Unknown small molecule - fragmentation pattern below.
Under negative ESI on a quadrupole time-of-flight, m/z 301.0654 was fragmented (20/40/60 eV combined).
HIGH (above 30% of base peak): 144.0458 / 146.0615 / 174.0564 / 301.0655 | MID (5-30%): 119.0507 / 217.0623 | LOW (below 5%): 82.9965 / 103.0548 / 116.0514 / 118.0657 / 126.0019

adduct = [M-H]-
formula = C15H14N2O3S
groups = amide, lactam, benzene ring, thiophene
smiles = CC(NC(=O)c1cccs1)c1ccc2c(c1)NC(=O)CO2
